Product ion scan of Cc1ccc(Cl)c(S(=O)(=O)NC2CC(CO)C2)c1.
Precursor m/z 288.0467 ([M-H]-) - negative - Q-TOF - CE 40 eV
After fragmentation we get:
Dominant at m/z 77.966 [NO2S-] 104.050 140.027 203.988 [C7H7ClNO2S-].
Intermediate at m/z 130.065 139.031 188.977 [C7H6ClO2S-] 230.005 [C9H9ClNO2S-].
